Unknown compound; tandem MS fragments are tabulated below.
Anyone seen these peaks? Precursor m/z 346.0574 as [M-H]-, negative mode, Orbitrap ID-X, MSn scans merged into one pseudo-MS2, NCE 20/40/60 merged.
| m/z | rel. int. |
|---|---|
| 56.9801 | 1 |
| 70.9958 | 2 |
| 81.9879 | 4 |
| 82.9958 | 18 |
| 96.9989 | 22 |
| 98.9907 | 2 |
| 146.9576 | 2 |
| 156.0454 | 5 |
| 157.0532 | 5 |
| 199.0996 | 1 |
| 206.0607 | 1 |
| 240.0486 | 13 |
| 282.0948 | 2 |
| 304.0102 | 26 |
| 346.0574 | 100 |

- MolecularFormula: C17H17NO3S2
- Canonical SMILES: CC1CCc2oc3ccc(NS(=O)(=O)c4cccs4)cc3c2C1
